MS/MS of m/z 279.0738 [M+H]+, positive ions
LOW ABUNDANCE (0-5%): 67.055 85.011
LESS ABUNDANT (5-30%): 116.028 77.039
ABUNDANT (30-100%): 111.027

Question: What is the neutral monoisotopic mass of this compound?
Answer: 278.0660
Question: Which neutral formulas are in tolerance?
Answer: C12H14N4S2 (+1.9 ppm), C6H16F2N4O2S2 (-6.3 ppm), C12H11FN4OS (+9.9 ppm); 44 CHNOPSFCl formulas within 10 ppm
Question: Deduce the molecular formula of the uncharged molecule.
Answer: C12H14N4S2
Question: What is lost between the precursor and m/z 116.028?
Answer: C9H9NS
Question: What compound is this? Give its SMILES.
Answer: c1csc(CCn2c(C)nnc2SCCC#N)c1
Question: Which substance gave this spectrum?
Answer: 3-({5-methyl-4-[2-(thiophen-2-yl)ethyl]-4H-1,2,4-triazol-3-yl}sulfanyl)propanenitrile
Question: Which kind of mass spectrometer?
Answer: Bruker timsTOF Pro 2
Question: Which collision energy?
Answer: 40 eV
Question: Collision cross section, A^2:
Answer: 155.9
